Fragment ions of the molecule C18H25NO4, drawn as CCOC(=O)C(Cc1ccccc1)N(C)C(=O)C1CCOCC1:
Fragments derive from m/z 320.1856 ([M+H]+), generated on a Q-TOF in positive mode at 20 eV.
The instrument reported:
high (> 30 %)	208.1342 [C12H18NO2+] 134.0970 [C9H12N+]
mid (5–30 %)	320.1867 [C18H26NO4+] 274.1444 [C16H20NO3+] 246.1495 [C15H20NO2+] 85.0653 [C5H9O+]
low (≤ 5 %)	113.0601 [C6H9O2+]
CCS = 172.6
